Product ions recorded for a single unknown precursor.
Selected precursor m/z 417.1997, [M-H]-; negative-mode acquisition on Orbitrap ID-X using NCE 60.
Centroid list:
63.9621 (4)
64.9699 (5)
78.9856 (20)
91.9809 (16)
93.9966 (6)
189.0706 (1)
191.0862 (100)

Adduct [M-H]- -> M = 417.1997 + 1.0073 = 418.2070 Da
My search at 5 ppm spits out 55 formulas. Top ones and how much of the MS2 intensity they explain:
C18H34N4O3S2 -0.6 ppm, 100%
C12H35N8O2PS2 +1.9 ppm, 100%
C15H32F2N4O5S +2.0 ppm, 100%
C20H35ClN2O3S +3.1 ppm, 100%
C11H31FN10O2S2 +3.1 ppm, 100%
Equal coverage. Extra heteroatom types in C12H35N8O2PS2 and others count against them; C18H34N4O3S2 stands (-0.6 ppm, RDBE 4).
The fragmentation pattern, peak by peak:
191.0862 C7H15N2O2S-, loss of C11H18N2OS
93.9966 CH4NO2S-, loss of C17H29N3OS
91.9809 CH2NO2S-, loss of C17H31N3OS
78.9856 CH3O2S-, loss of C17H30N4OS
64.9699 HO2S-, loss of C18H32N4OS
Annotation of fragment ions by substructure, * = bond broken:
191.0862 *N1CCCCC1CNS(C)(=O)=O
93.9966 *NS(C)(=O)=O
91.9809 *NS(C)(=O)=O
78.9856 *S(C)(=O)=O
Verdict: CS(=O)(=O)NCC1CCCCN1C(=O)NCC1(N2CCSCC2)CCCC1 (formula C18H34N4O3S2).
